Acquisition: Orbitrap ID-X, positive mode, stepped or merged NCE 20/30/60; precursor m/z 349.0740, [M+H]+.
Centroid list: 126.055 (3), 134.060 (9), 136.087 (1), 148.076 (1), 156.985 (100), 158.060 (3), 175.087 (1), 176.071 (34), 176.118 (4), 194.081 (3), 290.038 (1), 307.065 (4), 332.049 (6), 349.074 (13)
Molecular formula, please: C17H14ClFN2O3. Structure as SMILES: Cc1noc(C)c1-c1ccc(CNC(=O)c2c(F)cccc2Cl)o1.
